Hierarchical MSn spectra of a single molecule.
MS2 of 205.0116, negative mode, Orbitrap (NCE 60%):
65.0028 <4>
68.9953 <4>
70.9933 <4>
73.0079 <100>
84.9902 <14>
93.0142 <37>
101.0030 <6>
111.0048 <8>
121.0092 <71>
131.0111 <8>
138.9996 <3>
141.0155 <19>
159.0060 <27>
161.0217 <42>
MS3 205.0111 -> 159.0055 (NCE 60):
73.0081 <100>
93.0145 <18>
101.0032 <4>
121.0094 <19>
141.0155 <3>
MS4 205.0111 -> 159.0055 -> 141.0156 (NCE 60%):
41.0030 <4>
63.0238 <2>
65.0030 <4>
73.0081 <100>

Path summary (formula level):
C8H4F3O3- -(CH2O2)-> C7H2F3O-
What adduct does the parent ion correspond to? [M-H]-
Which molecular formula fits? C8H5F3O3
Which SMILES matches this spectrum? O=C(O)c1cc(O)cc(C(F)(F)F)c1
So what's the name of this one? 3-hydroxy-5-(trifluoromethyl)benzoic Acid
